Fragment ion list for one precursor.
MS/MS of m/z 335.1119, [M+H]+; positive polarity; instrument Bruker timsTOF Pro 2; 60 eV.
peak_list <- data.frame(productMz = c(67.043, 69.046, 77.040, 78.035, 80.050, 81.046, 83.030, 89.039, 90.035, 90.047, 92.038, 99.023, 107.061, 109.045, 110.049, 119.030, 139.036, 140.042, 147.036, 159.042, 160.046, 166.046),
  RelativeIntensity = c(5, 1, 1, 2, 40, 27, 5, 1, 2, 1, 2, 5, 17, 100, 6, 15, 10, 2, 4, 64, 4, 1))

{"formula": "C16H13F3N4O", "groups": "benzene ring; pyrazole; trifluoromethyl", "smiles": "FC(F)(F)c1ccc(Cc2noc(C3(n4cccn4)CC3)n2)cc1"}
